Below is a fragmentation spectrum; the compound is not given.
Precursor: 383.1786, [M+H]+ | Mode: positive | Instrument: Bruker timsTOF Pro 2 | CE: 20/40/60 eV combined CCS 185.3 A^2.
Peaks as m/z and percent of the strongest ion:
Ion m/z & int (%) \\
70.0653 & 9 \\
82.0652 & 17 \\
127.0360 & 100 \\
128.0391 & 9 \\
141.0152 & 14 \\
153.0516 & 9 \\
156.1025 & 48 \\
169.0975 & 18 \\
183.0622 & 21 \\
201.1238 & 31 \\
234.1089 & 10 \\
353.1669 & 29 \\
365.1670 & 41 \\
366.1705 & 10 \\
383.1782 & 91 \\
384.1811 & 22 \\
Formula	C19H24F2N2O4
Name	rac-methyl 3-(3-{[(2R,3S)-2-(3,4-difluorophenyl)oxolan-3-yl]amino}-2-oxopiperidin-1-yl)propanoate
Smiles	COC(=O)CCN1CCCC(NC2CCOC2c2ccc(F)c(F)c2)C1=O
